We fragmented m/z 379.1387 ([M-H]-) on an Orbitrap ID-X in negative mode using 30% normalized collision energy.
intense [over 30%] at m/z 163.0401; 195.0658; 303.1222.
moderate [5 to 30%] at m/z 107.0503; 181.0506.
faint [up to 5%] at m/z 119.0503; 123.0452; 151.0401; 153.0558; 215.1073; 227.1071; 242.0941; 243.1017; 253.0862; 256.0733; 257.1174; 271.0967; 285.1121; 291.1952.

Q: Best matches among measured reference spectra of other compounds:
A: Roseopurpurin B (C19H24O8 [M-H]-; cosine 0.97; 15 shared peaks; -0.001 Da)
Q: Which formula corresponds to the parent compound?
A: C19H24O8
Q: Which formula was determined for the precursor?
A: C19H23O8-
Q: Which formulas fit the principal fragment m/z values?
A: 303.1222 C17H19O5-; 195.0658 C10H11O4-; 163.0401 C9H7O3-
Q: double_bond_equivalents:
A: 8
Q: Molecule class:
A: Benzene and substituted derivatives / Benzoic acids and derivatives
Q: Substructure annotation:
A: ester, ketone, phenol, alcohol, methoxy, benzene ring
Q: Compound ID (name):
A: methyl 4-(4,6-dihydroxy-5-methoxy-2,5-dimethyl-3-oxocyclohexen-1-yl)oxy-2-hydroxy-3,6-dimethylbenzoate
Q: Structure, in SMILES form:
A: COC(=O)c1c(C)cc(OC2=C(C)C(=O)C(O)C(C)(OC)C2O)c(C)c1O
